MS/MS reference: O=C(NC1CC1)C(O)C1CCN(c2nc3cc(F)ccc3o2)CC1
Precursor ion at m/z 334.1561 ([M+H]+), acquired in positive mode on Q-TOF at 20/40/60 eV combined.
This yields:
-----
- {111.025, 2}
- {138.035, 2} [C7H5FNO+]
- {153.046, 6} [C7H6FN2O+]
- {165.047, 28} [C8H6FN2O+]
- {179.062, 3} [C9H8FN2O+]
- {219.093, 2} [C12H12FN2O+]
- {231.093, 6} [C13H12FN2O+]
- {249.104, 78} [C13H14FN2O2+]
- {334.157, 100} [C17H21FN3O3+]
-----
CCS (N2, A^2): 177.0
